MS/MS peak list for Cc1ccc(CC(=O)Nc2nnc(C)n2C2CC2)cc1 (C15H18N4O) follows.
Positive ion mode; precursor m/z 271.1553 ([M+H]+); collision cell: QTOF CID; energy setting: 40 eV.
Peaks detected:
(77.0387,0.04) [C6H5+]; (79.0546,0.04) [C6H7+]; (97.0510,0.06) [C3H5N4+]; (98.0588,0.10); (99.0668,0.10) [C3H7N4+]; (103.0544,0.03) [C8H7+]; (105.0703,0.57) [C8H9+]; (111.0666,0.02) [C4H7N4+]; (139.0984,1.00) [C6H11N4+]
